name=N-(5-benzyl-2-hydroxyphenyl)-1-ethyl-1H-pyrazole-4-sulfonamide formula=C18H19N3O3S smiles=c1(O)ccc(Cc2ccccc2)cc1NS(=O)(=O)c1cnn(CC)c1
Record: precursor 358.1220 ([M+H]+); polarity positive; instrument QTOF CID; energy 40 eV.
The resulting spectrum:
major (> 30 %): 97.0761 [C5H9N2+], 159.0228, 161.0385 [C13H5+], 170.0970 [C12H12N+], 181.0653 [C13H9O+], 182.0729, 198.0921 [C13H12NO+], 199.0996 [C13H13NO+]
Collision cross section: 176.2
